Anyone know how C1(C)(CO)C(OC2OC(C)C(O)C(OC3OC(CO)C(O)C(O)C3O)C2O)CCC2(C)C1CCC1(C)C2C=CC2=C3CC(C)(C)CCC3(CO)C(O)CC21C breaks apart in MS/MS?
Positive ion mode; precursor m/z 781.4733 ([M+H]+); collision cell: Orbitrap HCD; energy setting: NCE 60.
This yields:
strong: 81.0695 [C6H9+] 85.0280 [C4H5O2+] 93.0695 [C7H9+] 95.0852 [C7H11+] 105.0695 [C8H9+] 107.0852 [C8H11+] 119.0852 [C9H11+] 121.1009 [C9H13+] 143.0853 [C11H11+] 145.1010 [C11H13+] 155.0852 [C12H11+] 157.1009 [C12H13+] 169.1012 [C13H13+] 173.1324 [C13H17+] 187.1481 [C14H19+] 213.1639 [C16H21+]
